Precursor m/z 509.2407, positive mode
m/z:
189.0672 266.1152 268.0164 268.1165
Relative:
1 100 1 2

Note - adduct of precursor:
[2M+Na]+
Molecular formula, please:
C15H17NO2
Which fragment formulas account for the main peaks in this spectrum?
266.1152 C15H17NNaO2+
RDB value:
8
What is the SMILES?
Cc1ccc(C(=O)N(C)C(C)c2ccco2)cc1
Instrument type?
Bruker timsTOF Pro 2
Energy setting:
40 eV
CCS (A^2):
230.8
